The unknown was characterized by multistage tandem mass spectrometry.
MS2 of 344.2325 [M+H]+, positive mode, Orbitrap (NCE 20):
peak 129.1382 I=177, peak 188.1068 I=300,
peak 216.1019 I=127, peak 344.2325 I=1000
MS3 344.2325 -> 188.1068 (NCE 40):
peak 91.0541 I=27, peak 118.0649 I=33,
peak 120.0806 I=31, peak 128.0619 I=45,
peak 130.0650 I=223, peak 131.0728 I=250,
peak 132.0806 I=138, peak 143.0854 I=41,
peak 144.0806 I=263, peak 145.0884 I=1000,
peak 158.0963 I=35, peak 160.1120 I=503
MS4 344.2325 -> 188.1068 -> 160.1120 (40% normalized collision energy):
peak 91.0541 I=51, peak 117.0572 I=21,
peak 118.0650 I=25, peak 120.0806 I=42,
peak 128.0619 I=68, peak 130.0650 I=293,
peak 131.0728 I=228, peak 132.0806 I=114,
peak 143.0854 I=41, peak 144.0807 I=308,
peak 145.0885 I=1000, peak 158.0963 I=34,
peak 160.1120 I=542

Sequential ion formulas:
C20H30N3O2+ -(C8H16N2O)-> C12H14NO+ -(CO)-> C11H14N+
Formula: C20H29N3O2
Class: Organic acids and derivatives > Carboxylic acids and derivatives > Amino acids, peptides, and analogues
Smiles: CCCN1CCN(C(=O)CN2C(=O)C(C)(C)c3cc(C)ccc32)CC1
Name: 3,3,5-TRIMETHYL-1-[2-OXO-2-(4-PROPYLPIPERAZIN-1-YL)ETHYL]-2,3-DIHYDRO-1H-INDOL-2-ONE
